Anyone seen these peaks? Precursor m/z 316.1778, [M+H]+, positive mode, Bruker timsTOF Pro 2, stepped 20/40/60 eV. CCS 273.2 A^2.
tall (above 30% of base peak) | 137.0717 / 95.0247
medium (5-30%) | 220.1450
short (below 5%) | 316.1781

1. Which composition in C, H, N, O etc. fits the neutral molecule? C16H21N5O2
2. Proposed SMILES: c1nn(C(C)C)cc1C(=O)N1CCC(Oc2cnccn2)CC1
